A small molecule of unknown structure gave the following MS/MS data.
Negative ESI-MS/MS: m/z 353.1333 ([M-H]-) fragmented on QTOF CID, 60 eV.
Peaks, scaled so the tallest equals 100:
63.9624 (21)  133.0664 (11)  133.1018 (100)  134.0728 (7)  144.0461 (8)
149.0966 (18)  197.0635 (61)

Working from [M-H]-: M = 353.1333 + 1.0073 = 354.1406 Da.
Got 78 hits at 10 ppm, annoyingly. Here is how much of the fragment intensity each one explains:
C11H24FN6O2PS +0.8 ppm, 100%
C20H22N2O2S +1.1 ppm, 100%
C17H23FN2O3S -2.2 ppm, 100%
C10H20F2N8O2S +2.2 ppm, 100%
C14H24F2N2O4S -5.4 ppm, 100%
Coverage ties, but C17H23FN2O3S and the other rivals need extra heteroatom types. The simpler C20H22N2O2S is right (+1.1 ppm; RDBE 11).
Main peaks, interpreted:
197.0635 C10H13O2S-, loss of C10H8N2
133.1018 C10H13-, loss of C10H8N2O2S
63.9624 O2S-, loss of C20H21N2
Cleavage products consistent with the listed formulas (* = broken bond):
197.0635 *S(=O)(=O)c1ccc(C(C)(C)C)cc1
133.1018 *c1ccc(C(C)(C)C)cc1
All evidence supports C20H22N2O2S with the connectivity CC(C)(C)c1ccc(S(=O)(=O)NCc2nccc3ccccc23)cc1.
